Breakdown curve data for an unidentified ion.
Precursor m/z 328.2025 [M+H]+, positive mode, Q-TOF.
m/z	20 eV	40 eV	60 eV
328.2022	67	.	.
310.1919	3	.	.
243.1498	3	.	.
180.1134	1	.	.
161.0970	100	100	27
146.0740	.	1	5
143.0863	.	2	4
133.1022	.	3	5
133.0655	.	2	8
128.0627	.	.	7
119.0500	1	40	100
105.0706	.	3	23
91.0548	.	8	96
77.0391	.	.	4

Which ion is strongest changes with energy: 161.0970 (C11H13O+) at the low end, 119.0500 (C8H7O+) at the high end.
1. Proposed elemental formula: C19H25N3O2
2. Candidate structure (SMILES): Cn1ccnc1C1OCCC1NCc1cccc2c1OC(C)(C)C2
